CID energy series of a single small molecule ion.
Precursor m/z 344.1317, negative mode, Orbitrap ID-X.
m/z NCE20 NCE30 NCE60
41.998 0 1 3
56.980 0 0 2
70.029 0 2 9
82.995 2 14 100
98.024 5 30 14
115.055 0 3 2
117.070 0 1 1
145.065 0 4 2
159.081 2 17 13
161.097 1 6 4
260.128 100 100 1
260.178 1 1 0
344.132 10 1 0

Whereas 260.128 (C15H18NO3-) is the most intense fragment under gentle conditions, 82.995 (C4H3S-) prevails under harsh ones.
adduct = [M-H]-
fragments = 260.128 C15H18NO3-; 159.081 C11H11O-; 98.024 C4H4NO2-; 82.995 C4H3S-
formula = C19H23NO3S
smiles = CC(O)(CNC(=O)C1(c2ccccc2)CCOCC1)c1cccs1
